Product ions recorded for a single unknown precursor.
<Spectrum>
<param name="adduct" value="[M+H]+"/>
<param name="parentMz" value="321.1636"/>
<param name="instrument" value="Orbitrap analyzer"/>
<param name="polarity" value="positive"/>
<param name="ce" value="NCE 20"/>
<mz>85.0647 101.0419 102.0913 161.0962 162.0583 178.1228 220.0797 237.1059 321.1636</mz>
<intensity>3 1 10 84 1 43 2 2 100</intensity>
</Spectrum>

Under [M+H]+, neutral M equals 321.1636 - 1.0073 = 320.1563 Da.
Candidates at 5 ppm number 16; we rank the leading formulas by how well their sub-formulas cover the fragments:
C17H24N2O2S +1.5 ppm, 100%
C12H19F3N6O -2.9 ppm, 97%
C22H21FO -4.1 ppm, 60%
C14H25FN2O3S -2.1 ppm, 40%
The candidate C17H24N2O2S wins on explained fragment intensity; error +1.5 ppm, RDBE 7.
Annotated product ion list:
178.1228 C11H16NO+, loss of C6H9NOS
161.0962 C11H13O+, loss of C6H12N2OS
102.0913 C5H12NO+, loss of C12H13NOS
Cleaved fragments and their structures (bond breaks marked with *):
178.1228 *NC(=O)c1ccc(C(C)(C)C)cc1
161.0962 *C(=O)c1ccc(C(C)(C)C)cc1
102.0913 *NCC1CCCO1
Record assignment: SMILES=C1COC(CNC(=S)NC(=O)c2ccc(C(C)(C)C)cc2)C1; formula=C17H24N2O2S
